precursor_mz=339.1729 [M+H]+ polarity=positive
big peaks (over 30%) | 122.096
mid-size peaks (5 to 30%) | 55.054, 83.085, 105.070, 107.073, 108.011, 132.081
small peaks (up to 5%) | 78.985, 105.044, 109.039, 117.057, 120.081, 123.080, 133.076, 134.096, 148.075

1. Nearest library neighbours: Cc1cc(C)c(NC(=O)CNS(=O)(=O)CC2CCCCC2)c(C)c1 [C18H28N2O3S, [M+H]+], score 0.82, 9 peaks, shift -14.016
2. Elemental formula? C17H26N2O3S
3. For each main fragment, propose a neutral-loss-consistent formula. 132.081 C9H10N+; 122.096 C8H12N+; 117.057 C8H7N+; 108.011 C2H6NO2S+; 107.073 C7H9N+; 105.070 C8H9+; 83.085 C6H11+; 55.054 C4H7+
4. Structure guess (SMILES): Cc1ccc(C)c(NC(=O)CN(C2CCCCC2)S(C)(=O)=O)c1
5. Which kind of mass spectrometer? Orbitrap ID-X
6. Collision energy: NCE 60
